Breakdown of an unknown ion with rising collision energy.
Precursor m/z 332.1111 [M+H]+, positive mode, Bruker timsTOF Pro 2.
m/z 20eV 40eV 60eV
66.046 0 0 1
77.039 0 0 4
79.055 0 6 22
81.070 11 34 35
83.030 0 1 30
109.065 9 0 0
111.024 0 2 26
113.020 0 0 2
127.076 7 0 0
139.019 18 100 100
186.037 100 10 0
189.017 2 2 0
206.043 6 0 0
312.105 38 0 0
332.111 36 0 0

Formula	C15H16F3NO4
Smiles	O=C(NC1CCC(C(=O)O)CC1)c1ccc(F)cc1OC(F)F
